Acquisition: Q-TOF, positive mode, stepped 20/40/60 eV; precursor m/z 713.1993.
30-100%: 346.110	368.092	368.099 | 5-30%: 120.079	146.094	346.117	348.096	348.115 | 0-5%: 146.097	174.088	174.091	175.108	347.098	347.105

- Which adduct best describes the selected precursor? [2M+Na]+
- Determine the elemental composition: C18H19NO4S
- Which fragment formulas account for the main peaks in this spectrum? 174.091 C11H12NO+; 146.097 C10H12N+
- SMILES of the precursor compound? CC(Oc1ccc(S(C)(=O)=O)cc1)C(=O)N1CCc2ccccc21
- Which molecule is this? 1-(2,3-dihydro-1H-indol-1-yl)-2-(4-methanesulfonylphenoxy)propan-1-one
